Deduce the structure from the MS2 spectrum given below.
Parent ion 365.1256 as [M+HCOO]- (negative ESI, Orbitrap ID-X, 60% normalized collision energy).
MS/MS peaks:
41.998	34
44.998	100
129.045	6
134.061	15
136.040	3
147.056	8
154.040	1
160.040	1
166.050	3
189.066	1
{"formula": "C18H16N4O2", "smiles": "NC(=O)c1cccc(CCNC(=O)c2ccc3nccnc3c2)c1"}
